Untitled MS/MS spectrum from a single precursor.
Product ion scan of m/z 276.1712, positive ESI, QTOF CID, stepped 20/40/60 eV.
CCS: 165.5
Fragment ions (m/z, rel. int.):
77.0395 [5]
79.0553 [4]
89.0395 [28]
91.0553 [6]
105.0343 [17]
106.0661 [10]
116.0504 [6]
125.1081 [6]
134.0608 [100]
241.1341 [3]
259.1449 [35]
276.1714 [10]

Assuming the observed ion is [M+H]+, M is 276.1712 - 1.0073 = 275.1639 Da.
Filtering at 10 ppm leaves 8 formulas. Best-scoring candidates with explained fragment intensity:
C8H21N9S -0.5 ppm, 30%
C15H21N3O2 +2.0 ppm, 99%
C10H22ClN7 +5.1 ppm, 74%
The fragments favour C15H21N3O2 (+2.0 ppm; RDBE 7).
Fragment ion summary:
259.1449 C15H19N2O2+, loss of ammonia (H3N)
134.0608 C8H8NO+, loss of C7H14N2O
125.1081 C7H13N2+, loss of C8H9NO2
116.0504 C8H6N+, loss of C7H16N2O2
106.0661 C7H8N+, loss of C8H14N2O2
105.0343 C7H5O+, loss of C8H17N3O; benzoyl
91.0553 C7H7+, loss of C8H15N3O2; benzyl/tropylium
89.0395 C7H5+, loss of C8H17N3O2
77.0395 C6H5+, loss of C9H17N3O2; phenyl
Fragment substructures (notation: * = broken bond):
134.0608 *C(=O)c1ccc(CN)cc1
106.0661 *c1ccc(CN)cc1
105.0343 *C(=O)c1ccc(*)cc1
91.0553 *Cc1ccc(*)cc1
Compound: NCc1ccc(C(=O)N2CCCC(CC(N)=O)C2)cc1; Formula: C15H21N3O2
